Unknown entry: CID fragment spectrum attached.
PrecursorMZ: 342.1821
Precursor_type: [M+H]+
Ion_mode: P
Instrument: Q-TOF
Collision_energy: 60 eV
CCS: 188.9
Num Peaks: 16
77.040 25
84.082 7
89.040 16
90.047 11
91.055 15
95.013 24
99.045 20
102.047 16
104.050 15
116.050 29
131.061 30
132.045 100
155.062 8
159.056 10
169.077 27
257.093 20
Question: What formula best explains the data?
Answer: C19H23N3O3
Question: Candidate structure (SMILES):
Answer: COC(=O)C1CC1c1nc(-c2cccc(CN3CCCCC3)c2)no1
